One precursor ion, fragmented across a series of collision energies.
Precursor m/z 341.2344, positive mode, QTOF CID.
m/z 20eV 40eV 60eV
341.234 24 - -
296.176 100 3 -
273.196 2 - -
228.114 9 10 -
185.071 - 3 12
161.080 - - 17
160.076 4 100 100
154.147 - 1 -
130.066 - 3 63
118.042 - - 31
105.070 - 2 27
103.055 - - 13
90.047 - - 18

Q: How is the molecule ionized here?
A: [M+H]+
Q: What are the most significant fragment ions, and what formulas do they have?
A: 296.176 C18H22N3O+; 228.114 C13H14N3O+; 185.071 C11H9N2O+; 103.055 C8H7+; 90.047 C7H6+
Q: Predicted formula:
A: C20H28N4O
Q: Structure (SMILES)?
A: CN(C)CCN(C(=O)c1ccc(Cn2ccnc2)cc1)C1CCCC1
Q: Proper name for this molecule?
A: N-cyclopentyl-N-[2-(dimethylamino)ethyl]-4-[(1H-imidazol-1-yl)methyl]benzamide
